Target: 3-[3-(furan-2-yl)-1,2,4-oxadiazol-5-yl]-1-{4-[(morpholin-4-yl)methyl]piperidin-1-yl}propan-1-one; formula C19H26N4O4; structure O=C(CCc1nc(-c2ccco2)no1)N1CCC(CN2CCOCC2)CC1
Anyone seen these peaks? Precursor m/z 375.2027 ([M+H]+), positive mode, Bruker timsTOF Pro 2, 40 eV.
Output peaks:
• 81.070, 6
• 82.029, 7
• 96.081, 7
• 98.097, 70
• 100.040, 3
• 100.076, 63
• 120.045, 19
• 121.040, 5
• 135.056, 8
• 152.108, 27
• 163.051, 27
• 166.123, 4
• 168.103, 3
• 168.139, 100
• 180.103, 42
• 182.118, 43
• 186.114, 2
• 191.046, 3
• 239.176, 6
• 267.171, 45
Collision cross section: 181.7
